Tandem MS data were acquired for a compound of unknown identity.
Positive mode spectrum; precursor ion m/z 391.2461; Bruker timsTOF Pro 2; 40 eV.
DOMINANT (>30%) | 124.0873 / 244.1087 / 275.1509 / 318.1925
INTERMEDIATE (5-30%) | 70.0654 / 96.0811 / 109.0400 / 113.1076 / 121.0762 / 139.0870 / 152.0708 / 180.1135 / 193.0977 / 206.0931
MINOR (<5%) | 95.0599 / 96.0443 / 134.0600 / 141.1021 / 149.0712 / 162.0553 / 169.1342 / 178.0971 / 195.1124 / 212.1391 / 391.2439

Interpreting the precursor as [M+H]+ gives M = 391.2461 - 1.0073, i.e. 390.2388 Da.
Exam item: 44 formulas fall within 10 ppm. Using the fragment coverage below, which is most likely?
C19H30N6O3 +2.3 ppm, 100%
C14H28F2N10O -7.0 ppm, 100%
C17H29F3N6O +8.5 ppm, 99%
Tie-break: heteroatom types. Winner C19H30N6O3 (+2.3 ppm, RDBE 8); runner-up C14H28F2N10O needs more element kinds.
Given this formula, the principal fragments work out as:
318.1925 C16H24N5O2+, loss of C3H7NO
275.1509 C14H19N4O2+, loss of C5H12N2O
244.1087 C13H14N3O2+, loss of C6H17N3O
139.0870 C7H11N2O+, loss of C12H20N4O2
124.0873 C6H10N3+, loss of C13H21N3O3
Product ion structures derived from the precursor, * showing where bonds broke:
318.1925 *CN1CCC(NC(=O)C2CC(=O)N(C)C2c2ccnn2C)CC1
124.0873 *C(c1ccnn1C)N(*)C
The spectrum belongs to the C19H30N6O3 compound CN(C)C(=O)CN1CCC(NC(=O)C2CC(=O)N(C)C2c2ccnn2C)CC1.
